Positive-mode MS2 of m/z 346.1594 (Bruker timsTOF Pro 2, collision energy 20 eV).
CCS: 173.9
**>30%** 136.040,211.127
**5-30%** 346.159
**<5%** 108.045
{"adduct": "[M+H]+", "candidate_formulas": "C18H23N3O2S (+3.0 ppm), C13H21F2N7S (-7.5 ppm), C9H22F2N7O3P (+9.1 ppm); 58 CHNOPSFCl formulas within 10 ppm", "formula": "C18H23N3O2S", "fragments": "211.127 C11H19N2S+, 136.040 C7H6NO2+, 108.045 C6H6NO+", "smiles": "CC(C)c1csc(C2CCCN(C(=O)Cn3ccccc3=O)C2)n1"}
